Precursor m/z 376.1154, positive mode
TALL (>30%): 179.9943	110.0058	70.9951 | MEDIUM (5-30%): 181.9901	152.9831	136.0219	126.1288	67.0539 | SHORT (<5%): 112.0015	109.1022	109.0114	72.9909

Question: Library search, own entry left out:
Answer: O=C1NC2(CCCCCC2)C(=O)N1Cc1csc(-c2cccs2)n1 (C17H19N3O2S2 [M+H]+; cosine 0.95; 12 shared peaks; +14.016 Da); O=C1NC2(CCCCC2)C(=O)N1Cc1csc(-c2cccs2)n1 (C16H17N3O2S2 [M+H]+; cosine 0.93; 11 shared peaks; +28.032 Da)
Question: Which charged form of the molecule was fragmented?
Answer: [M+H]+
Question: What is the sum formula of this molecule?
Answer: C18H21N3O2S2
Question: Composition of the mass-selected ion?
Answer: C18H22N3O2S2+
Question: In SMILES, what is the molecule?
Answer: CCC1CCC2(CC1)NC(=O)N(Cc1csc(-c3cccs3)n1)C2=O
Question: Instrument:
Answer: Bruker timsTOF Pro 2
Question: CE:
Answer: 60 eV
Question: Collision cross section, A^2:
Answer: 190.8
